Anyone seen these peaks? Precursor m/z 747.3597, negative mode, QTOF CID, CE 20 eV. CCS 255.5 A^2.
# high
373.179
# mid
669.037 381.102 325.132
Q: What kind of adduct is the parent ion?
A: [2M-H]-
Q: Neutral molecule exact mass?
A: 374.1842
Q: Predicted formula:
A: C20H26N2O5
Q: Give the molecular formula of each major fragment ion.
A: 373.179 C20H25N2O5-
Q: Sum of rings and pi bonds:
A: 9
